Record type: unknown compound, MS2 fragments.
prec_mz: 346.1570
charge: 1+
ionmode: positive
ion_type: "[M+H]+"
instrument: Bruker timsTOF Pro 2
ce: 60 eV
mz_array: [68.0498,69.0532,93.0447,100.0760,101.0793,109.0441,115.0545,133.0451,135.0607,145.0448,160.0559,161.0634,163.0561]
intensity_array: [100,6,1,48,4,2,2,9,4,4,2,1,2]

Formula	C18H20FN3O3
Smiles	n1nc(C2CC(OC)CN2C(C)=O)oc1C1CC1c1ccc(F)cc1
